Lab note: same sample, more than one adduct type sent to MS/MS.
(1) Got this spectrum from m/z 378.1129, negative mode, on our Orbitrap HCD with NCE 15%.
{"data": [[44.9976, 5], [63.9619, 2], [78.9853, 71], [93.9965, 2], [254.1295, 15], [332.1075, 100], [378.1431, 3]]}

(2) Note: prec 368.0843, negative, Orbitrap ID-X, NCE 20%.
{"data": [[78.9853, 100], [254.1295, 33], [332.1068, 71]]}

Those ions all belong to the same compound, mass 333.1147 from 378.1129 as [M+HCOO]-, 333.1149 from 368.0843 as [M+Cl]-.
- Based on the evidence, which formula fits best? C16H19N3O3S
- Write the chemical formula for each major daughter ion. from the [M+HCOO]- precursor, 332.1075 C16H18N3O3S-; 254.1295 C15H16N3O-; 78.9853 CH3O2S-
- What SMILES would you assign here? Cc1ccc(N(CC(=O)NCc2ccncc2)S(C)(=O)=O)cc1
- Compound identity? 2-[4-methyl(methylsulfonyl)anilino]-N-(4-pyridinylmethyl)acetamide
